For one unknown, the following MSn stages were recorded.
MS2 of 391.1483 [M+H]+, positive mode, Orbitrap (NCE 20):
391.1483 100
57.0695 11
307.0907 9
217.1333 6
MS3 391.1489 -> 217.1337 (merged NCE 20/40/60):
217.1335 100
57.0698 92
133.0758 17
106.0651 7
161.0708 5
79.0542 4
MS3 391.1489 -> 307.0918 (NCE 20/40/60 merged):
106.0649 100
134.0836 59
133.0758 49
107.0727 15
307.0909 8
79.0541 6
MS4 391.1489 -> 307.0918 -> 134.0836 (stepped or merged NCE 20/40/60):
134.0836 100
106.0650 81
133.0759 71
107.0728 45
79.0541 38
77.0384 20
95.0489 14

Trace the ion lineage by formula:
C20H24FN2O3S+ -(C7H7FO2S)-> C13H17N2O+
C20H24FN2O3S+ -(C5H8O)-> C15H16FN2O2S+ -(C7H6FO2S)-> C8H10N2+
What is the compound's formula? C20H23FN2O3S
Propose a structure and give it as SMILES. Cc1cc(F)ccc1S(=O)(=O)Nc1ccc2c(c1)N(C(=O)C(C)(C)C)CC2
